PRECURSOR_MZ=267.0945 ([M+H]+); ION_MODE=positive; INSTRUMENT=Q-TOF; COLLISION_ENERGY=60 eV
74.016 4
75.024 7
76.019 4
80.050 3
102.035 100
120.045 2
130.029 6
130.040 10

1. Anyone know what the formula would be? C13H12F2N2O2
2. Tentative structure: N#Cc1ccc(C(=O)N2CC(F)(F)CC2CO)cc1
